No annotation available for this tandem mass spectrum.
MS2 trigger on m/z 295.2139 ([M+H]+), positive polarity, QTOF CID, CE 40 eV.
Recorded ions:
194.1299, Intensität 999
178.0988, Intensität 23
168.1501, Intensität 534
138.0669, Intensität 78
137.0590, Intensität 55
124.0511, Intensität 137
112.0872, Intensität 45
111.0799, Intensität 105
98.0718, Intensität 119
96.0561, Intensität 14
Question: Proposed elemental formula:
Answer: C15H26N4O2
Question: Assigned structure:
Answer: Cn1nc(CC(C)(C)C)cc1NC(=O)NCC1CCCO1
